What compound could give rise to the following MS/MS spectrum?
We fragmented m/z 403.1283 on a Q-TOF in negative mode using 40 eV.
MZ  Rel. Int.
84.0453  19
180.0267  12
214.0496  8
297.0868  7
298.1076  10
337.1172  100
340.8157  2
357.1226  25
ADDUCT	[M+HCOO]-
FORMULA	C17H18F4N2O2
SMILES	O=C(NC1CCN(C(=O)c2ccc(F)c(C(F)(F)F)c2)CC1)C1CC1
